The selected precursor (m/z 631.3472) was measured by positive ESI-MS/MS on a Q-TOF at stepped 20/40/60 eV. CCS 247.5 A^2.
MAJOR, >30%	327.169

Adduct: [2M+Na]+
Formula: C17H24N2O3
